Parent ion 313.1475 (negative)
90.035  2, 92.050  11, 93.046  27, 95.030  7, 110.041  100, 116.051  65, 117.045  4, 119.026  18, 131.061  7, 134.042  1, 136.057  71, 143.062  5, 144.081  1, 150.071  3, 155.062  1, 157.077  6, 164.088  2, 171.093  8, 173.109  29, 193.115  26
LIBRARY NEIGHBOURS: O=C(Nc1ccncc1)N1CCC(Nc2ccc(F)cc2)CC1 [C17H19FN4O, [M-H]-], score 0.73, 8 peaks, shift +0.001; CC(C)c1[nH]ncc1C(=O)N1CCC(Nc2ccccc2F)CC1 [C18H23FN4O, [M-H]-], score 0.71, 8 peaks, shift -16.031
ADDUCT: [M-H]-
FORMULA: C17H19FN4O
FRAGMENTS: 136.057 C8H7FN-; 116.051 C8H6N-; 110.041 C6H5FN-
SMILES: CC1CN(C(=O)Nc2cccnc2)CCN1c1ccccc1F
INSTRUMENT: Bruker timsTOF Pro 2
COLLISION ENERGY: 40 eV
CCS: 178.4
